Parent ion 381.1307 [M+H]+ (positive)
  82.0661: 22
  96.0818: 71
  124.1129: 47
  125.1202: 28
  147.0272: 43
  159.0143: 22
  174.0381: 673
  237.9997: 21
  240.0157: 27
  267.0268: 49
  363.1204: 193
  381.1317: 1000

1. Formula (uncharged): C18H24N2O3S2
2. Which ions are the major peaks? 363.1204 C18H23N2O2S2+; 267.0268 C11H11N2O2S2+; 174.0381 C10H8NS+; 124.1129 C8H14N+; 96.0818 C6H10N+
3. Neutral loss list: H2O (water) to 363.1204
4. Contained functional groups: alcohol, sulfonamide, benzene ring, pyrrolidine, thiazole
5. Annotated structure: CCCC1(CO)CCN(S(=O)(=O)c2cccc(-c3nc(C)cs3)c2)C1
6. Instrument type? Bruker timsTOF Pro 2
7. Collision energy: stepped 20/40/60 eV
8. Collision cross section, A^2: 186.4
